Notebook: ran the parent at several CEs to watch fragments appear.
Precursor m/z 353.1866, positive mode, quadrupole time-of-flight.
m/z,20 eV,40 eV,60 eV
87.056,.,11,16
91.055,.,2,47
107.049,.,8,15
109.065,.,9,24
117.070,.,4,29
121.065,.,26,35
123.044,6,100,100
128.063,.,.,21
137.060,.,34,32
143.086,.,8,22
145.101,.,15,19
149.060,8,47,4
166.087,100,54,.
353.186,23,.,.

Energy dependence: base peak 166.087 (C9H12NO2+) at low CE -> 123.044 (C7H7O2+) at high CE.
1. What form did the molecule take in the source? [M+H]+
2. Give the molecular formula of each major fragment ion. 166.087 C9H12NO2+, 149.060 C9H9O2+, 145.101 C11H13+, 143.086 C11H11+, 137.060 C8H9O2+, 128.063 C10H8+, 123.044 C7H7O2+, 121.065 C8H9O+
3. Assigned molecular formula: C21H24N2O3
4. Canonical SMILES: C(NC(=O)N1CCOc2cc(O)ccc2C1)C1(C)Cc2ccccc2C1
5. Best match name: 8-hydroxy-N-[(2-methyl-2,3-dihydro-1H-inden-2-yl)methyl]-2,3,4,5-tetrahydro-1,4-benzoxazepine-4-carboxamide
